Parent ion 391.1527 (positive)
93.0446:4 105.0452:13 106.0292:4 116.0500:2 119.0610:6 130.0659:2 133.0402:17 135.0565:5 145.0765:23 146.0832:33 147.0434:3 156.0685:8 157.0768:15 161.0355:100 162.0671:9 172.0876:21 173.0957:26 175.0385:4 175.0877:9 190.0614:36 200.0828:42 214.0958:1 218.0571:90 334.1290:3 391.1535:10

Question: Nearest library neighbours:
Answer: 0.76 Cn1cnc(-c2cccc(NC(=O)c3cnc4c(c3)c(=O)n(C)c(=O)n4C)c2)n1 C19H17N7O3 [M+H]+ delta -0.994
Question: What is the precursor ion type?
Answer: [M+H]+
Question: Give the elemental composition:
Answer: C20H18N6O3
Question: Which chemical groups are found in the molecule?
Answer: amide, benzene ring, pyridine, imidazole, pyrimidine
Question: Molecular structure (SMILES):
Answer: Cn1ccnc1-c1cccc(NC(=O)c2cnc3c(c2)c(=O)n(C)c(=O)n3C)c1
Question: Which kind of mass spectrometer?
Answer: Bruker timsTOF Pro 2
Question: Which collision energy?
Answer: 60 eV
Question: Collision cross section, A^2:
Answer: 200.5
